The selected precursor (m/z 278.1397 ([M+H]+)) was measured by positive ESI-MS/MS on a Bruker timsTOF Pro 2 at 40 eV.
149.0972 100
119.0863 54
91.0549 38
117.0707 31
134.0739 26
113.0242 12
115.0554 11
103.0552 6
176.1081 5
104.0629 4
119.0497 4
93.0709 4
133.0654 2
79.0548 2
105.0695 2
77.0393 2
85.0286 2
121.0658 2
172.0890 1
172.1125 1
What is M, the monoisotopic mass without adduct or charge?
277.1314
Formula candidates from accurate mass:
C15H19NO4 (+3.7 ppm), C13H16FN5O (-5.3 ppm), C8H16FN7O3 (+9.2 ppm), C10H17F2N5O2 (-9.4 ppm); 16 CHNOPSFCl formulas within 10 ppm
Best-fit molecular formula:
C15H19NO4
Peak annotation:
149.0972 C10H13O+; 134.0739 C9H10O+; 119.0863 C9H11+; 117.0707 C9H9+; 115.0554 C9H7+; 113.0242 C5H5O3+; 103.0552 C8H7+; 91.0549 C7H7+
Tentative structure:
COc1cc(CCNC(=O)C2CC2C(=O)O)ccc1C
